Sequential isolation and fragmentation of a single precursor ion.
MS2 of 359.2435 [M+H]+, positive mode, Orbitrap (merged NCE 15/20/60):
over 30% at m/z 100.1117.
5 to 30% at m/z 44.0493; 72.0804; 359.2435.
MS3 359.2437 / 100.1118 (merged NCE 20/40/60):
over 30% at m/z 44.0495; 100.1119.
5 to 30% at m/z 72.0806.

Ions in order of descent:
C20H31N4O2+, minus C14H17N3O2 gives C6H14N+
1. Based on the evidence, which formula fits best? C20H30N4O2
2. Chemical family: Cinnamic acids and derivatives
3. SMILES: CCCCc1nc2cc(C=CC(=O)NO)ccc2n1CCN(CC)CC
4. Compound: Pracinostat
